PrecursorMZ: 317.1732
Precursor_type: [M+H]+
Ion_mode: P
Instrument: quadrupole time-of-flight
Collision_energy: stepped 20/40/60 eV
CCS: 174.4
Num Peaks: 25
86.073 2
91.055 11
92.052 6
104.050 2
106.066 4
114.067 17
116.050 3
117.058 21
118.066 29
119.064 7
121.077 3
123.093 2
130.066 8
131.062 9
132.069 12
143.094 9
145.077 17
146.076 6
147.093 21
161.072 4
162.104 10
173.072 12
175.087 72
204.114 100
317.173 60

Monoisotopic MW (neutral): 316.1648. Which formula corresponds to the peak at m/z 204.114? C11H14N3O+. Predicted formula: C15H20N6O2. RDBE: 9. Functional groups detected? lactam; secondary amine; aniline nitrogen; pyridine. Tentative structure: c1(N(C)C)noc(CNC2CC(=O)N(C)C2c2cccnc2)n1. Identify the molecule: (4R,5S)-4-({[3-(dimethylamino)-1,2,4-oxadiazol-5-yl]methyl}amino)-1-methyl-5-(pyridin-3-yl)pyrrolidin-2-one.
